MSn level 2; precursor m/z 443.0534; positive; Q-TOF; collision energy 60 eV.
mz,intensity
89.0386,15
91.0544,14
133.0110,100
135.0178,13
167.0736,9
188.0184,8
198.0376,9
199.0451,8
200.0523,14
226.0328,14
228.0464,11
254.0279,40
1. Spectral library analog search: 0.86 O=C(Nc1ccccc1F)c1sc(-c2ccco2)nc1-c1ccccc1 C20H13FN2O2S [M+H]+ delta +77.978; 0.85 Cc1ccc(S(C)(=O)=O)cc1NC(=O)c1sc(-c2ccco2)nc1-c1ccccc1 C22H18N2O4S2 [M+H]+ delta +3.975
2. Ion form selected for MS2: [M+H]+
3. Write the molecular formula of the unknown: C21H15FN2O4S2
4. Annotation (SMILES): CS(=O)(=O)c1ccc(F)c(NC(=O)c2sc(-c3ccco3)nc2-c2ccccc2)c1
